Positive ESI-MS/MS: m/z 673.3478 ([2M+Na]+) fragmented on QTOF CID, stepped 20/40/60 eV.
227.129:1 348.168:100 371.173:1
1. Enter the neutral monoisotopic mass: 325.1790
2. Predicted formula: C19H23N3O2
